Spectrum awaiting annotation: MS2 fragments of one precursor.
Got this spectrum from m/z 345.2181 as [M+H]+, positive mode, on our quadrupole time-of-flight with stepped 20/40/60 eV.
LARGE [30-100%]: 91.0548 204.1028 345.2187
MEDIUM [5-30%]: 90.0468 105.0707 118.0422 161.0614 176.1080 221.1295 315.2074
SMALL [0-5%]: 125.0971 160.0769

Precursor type [M+H]+; M(neutral) = 345.2181 - 1.0073 = 344.2108 Da.
We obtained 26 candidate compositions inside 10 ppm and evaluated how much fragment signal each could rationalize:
C13H28N8OS +0.4 ppm, 84%
C20H28N2O3 +2.4 ppm, 100%
C15H29ClN6O +4.9 ppm, 79%
C14H29N6O2P +5.4 ppm, 90%
Chosen: C20H28N2O3. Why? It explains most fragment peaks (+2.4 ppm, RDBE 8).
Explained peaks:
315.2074 C19H27N2O2+, loss of formaldehyde (CH2O)
204.1028 C12H14NO2+, loss of C8H15NO
176.1080 C11H14NO+, loss of C9H15NO2
161.0614 C10H9O2+, loss of C10H20N2O
118.0422 C8H6O+, loss of C12H23N2O2
91.0548 C7H7+, loss of C13H22N2O3; benzyl/tropylium
90.0468 C7H6+, loss of C13H23N2O3
Annotation: O=C(c1ccc(CNC2CCOC23CCCC3)cc1)N1CCOCC1, C20H28N2O3
